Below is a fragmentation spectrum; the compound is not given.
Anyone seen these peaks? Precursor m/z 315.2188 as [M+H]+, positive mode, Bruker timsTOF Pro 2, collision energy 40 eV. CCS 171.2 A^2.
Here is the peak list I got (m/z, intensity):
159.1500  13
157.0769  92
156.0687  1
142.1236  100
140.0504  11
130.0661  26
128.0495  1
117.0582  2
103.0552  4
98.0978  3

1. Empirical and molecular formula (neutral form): C18H26N4O
2. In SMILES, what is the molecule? OCCN1CCC(CNCc2c[nH]nc2-c2ccccc2)CC1
